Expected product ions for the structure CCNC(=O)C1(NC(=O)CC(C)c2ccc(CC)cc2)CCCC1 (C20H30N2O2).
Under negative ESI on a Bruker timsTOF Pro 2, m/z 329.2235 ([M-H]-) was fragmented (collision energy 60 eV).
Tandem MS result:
strong (>30%): 110.0623 [C6H8NO-] 138.0936 [C8H12NO-] 155.1190 [C8H15N2O-]
medium (5-30%): 80.0504 [C5H6N-] 82.0665 [C5H8N-]
weak (<5%): 108.0451 [C6H6NO-]
CCS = 190.0
